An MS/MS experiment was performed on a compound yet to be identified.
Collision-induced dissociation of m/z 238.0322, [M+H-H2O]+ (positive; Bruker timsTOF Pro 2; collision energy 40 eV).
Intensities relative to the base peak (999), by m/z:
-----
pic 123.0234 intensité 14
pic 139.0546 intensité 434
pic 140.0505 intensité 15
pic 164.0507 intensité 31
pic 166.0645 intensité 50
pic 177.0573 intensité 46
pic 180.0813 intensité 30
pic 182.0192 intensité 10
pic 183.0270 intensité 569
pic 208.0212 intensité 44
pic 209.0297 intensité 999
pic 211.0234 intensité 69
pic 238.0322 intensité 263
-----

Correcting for [M+H-H2O]+, the parent compound comes out at 238.0322 + 17.0033 = 255.0355 Da.
Entry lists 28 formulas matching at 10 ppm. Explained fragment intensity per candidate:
C14H9NO2S +0.3 ppm, 99%
C6H13N3O4S2 +2.9 ppm, 96%
C11H10FNO3S -4.1 ppm, 97%
Parsimony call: C14H9NO2S (+0.3 ppm, RDBE 11) beats C11H10FNO3S, which covers the fragments equally but needs more heteroatom kinds.
Working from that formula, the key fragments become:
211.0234 C13H7OS+, loss of hydrogen cyanide (CHN)
209.0297 C13H7NS+, loss of CHO
208.0212 C13H6NS+, loss of formaldehyde (CH2O)
183.0270 C12H7S+, loss of C2HNO
Interpreted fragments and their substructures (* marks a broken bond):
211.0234 *C(=O)c1ccccc1Sc1ccc(*)cc1
209.0297 *c1ccccc1Sc1ccc(C#N)cc1
208.0212 *c1ccccc1Sc1ccc(C#N)cc1
183.0270 *c1ccc(Sc2ccccc2*)cc1
Final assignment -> 2-[(4-cyanophenyl)sulfanyl]benzoic acid, C14H9NO2S, N#Cc1ccc(Sc2ccccc2C(=O)O)cc1
